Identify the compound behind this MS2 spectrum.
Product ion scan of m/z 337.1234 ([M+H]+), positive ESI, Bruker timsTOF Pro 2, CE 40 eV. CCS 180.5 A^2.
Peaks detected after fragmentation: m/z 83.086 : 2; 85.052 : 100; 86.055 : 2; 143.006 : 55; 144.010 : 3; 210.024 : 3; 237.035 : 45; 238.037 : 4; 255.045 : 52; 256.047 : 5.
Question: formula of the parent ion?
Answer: C16H19ClFN4O+
Question: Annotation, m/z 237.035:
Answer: C10H7ClFN4+
Question: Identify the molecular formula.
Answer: C16H18ClFN4O
Question: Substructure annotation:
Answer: amide; benzene ring; aryl fluoride; aryl chloride
Question: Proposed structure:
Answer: O=C(Cc1c(F)cccc1Cl)Nc1ncn(C2CCCCC2)n1
